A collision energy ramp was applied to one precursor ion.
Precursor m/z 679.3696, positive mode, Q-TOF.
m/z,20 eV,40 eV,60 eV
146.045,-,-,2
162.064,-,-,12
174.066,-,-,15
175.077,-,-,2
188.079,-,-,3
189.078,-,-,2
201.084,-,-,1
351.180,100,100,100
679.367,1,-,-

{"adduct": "[2M+Na]+", "fragments": "351.180 C18H24N4NaO2+, 174.066 C9H8N3O+, 162.064 C6H9N3NaO+", "formula": "C18H24N4O2", "smiles": "CCOc1ccccc1N1CCN(C(=O)c2c[nH]c(CC)n2)CC1", "name": "1-(2-ethoxyphenyl)-4-(2-ethyl-1H-imidazole-4-carbonyl)piperazine"}
